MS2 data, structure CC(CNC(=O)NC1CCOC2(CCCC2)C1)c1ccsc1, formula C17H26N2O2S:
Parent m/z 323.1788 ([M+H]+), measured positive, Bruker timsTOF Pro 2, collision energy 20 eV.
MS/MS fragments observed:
-----
peak(74.061, 15) = C3H8NO+
peak(121.102, 17) = C9H13+
peak(125.042, 13) = C7H9S+
peak(139.112, 26) = C9H15O+
peak(142.069, 10) = C7H12NS+
peak(156.139, 15) = C9H18NO+
peak(185.075, 100) = C8H13N2OS+
peak(323.180, 21) = C17H27N2O2S+
-----
